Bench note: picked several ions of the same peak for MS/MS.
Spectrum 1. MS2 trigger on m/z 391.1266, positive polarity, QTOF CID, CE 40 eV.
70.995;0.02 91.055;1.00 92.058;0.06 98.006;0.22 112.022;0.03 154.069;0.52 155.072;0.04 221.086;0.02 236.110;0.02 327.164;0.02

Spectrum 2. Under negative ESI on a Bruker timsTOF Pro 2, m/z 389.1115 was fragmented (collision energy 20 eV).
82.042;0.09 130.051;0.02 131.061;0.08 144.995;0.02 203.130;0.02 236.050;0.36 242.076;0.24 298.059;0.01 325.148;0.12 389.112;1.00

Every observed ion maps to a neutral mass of 390.1193 from 391.1266 as [M+H]+, 390.1188 from 389.1115 as [M-H]-.
Neutral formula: C18H22N4O2S2. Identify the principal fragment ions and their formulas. from the [M-H]- precursor, 236.050 C10H10N3O2S-; 82.042 C3H4N3-. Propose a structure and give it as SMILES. Cc1nnc(S(=O)(=O)Cc2csc(C(C)(C)C)n2)n1Cc1ccccc1.
